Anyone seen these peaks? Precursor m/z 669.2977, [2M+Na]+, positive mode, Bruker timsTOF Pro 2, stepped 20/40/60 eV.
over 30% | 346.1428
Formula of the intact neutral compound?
C17H22FNO4
Identify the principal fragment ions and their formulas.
346.1428 C17H22FNNaO4+
Sum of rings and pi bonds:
7
